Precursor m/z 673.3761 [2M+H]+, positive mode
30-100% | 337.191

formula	C21H24N2O2
instrument	Bruker timsTOF Pro 2
collision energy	20 eV
ccs	264.8
